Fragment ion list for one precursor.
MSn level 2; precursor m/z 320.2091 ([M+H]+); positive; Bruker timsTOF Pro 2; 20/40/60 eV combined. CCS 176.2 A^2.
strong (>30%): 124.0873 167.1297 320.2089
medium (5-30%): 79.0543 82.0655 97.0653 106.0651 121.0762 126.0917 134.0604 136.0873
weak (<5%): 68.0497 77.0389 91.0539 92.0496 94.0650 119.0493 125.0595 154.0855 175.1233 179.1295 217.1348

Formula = C16H25N5O2
Smiles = CN(Cc1nnc(C2CC2)n1C)C(=O)C12CNCC1CCOC2
